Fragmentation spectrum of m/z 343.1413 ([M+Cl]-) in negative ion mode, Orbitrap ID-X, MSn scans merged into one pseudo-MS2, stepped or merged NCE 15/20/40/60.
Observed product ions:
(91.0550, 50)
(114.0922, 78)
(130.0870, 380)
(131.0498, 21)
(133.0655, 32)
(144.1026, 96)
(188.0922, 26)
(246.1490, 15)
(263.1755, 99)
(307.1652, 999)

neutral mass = 308.1736
precursor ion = C16H24ClN2O4-
fragments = 307.1652 C16H23N2O4-, 263.1755 C15H23N2O2-, 144.1026 C7H14NO2-, 133.0655 C9H9O-, 130.0870 C6H12NO2-, 114.0922 C6H12NO-, 91.0550 C7H7-
neutral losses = ClH (hydrogen chloride) to 307.1652
formula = C16H24N2O4
rdbe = 6
class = Peptidomimetics / Hybrid peptides
np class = Amino acids and Peptides; Small peptides
groups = carboxylic acid, amide, alcohol, primary amine, benzene ring
smiles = CC(C)CC(NC(=O)C(O)C(N)Cc1ccccc1)C(=O)O
name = Bestatin
